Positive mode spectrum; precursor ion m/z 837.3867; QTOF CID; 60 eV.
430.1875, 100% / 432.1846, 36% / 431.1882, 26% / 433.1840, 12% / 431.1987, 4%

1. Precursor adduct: [2M+Na]+
2. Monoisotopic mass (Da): 407.1976
3. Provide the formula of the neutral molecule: C21H30ClN3O3
